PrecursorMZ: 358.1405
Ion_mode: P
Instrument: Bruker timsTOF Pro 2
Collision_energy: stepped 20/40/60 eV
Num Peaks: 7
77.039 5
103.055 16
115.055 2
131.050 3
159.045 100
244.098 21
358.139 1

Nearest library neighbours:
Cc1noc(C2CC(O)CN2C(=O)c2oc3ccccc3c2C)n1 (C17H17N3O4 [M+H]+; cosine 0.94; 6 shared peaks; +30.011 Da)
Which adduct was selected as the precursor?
[M+H]+
Which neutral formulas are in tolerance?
C13H22F3N3O3S (-0.5 ppm), C18H19N3O5 (+2.1 ppm), C13H28ClN3O2S2 (+5.8 ppm), C15H20F5NO3 (-8.7 ppm); 72 CHNOPSFCl formulas within 10 ppm
Formula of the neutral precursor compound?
C18H19N3O5
Label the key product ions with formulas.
244.098 C14H14NO3+; 159.045 C10H7O2+; 103.055 C8H7+; 77.039 C6H5+
Which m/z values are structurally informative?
77.039 = phenyl
Give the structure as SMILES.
COCc1nc(C2COCCN2C(=O)c2oc3ccccc3c2C)no1
